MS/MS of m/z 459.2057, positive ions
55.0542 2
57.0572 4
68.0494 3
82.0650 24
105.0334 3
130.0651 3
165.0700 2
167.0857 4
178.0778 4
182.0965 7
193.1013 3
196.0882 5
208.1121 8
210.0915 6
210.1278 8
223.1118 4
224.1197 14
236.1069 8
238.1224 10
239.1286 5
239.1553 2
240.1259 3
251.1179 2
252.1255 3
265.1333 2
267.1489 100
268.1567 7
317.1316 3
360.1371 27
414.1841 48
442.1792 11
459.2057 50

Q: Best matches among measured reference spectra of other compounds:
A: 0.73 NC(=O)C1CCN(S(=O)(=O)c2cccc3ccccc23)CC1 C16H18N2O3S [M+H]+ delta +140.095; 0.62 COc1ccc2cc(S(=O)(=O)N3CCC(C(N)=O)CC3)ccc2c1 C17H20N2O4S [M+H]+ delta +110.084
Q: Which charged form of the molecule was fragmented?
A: [M+H]+
Q: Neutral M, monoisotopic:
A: 458.1988
Q: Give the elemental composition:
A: C23H30N4O4S
Q: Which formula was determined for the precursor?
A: C23H31N4O4S+
Q: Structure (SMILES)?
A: CCc1ccc(-c2nn(C)c(=O)c3c2CCCC3)cc1S(=O)(=O)N1CCC(C(N)=O)CC1
Q: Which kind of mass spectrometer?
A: Orbitrap ID-X
Q: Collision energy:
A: merged NCE 20/30/60
